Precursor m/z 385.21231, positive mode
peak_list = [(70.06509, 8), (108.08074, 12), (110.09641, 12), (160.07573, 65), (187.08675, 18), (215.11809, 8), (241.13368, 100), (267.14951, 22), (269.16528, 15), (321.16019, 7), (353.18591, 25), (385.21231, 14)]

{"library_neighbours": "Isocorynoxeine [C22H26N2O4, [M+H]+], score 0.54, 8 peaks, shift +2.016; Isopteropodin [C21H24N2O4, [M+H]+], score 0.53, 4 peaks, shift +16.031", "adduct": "[M+H]+", "formula": "C22H28N2O4", "diagnostic_ions": "70.06509 = pyrrolinium (proline/pyrrolidine immonium)", "smiles": "CCC1CN2CCC3(C(=O)Nc4ccccc43)C2CC1C(=COC)C(=O)OC", "main_family": "Rubiaceae", "instrument": "Orbitrap ID-X", "collision_energy": "NCE 45"}
